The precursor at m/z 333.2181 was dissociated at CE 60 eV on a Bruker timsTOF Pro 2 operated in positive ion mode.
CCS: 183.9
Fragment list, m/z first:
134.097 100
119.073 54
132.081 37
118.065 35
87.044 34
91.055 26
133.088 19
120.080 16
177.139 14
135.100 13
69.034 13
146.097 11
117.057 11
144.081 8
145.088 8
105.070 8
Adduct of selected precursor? [M+H]+
What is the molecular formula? C19H28N2O3
Which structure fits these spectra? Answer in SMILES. C1CN(C(=O)C2(OC(C)C)CCOC2)CCN1c1cccc(C)c1
